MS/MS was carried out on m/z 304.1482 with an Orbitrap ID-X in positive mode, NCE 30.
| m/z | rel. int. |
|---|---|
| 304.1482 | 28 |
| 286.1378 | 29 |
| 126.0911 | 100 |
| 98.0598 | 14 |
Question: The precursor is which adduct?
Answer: [M+H]+
Question: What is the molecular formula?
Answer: C16H21N3OS
Question: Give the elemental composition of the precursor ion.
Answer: C16H22N3OS+
Question: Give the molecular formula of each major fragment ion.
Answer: 286.1378 C16H20N3S+, 126.0911 C7H12NO+, 98.0598 C5H8NO+
Question: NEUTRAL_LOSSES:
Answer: H2O (water) to 286.1378
Question: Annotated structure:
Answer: CCc1cccc2sc(NCCCN3CCCC3=O)nc12
